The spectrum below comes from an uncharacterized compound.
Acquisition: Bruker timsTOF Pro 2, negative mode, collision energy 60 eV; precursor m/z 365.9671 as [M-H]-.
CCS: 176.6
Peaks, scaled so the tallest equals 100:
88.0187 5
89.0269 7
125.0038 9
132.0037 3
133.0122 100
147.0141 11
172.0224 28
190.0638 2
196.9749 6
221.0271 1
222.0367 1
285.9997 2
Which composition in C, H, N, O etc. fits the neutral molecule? C15H10ClNO4S2
Give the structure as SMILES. O=C(O)c1ccc(NS(=O)(=O)c2csc3ccccc23)cc1Cl
Proposed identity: 4-(1-benzothiophene-3-sulfonamido)-2-chlorobenzoic acid
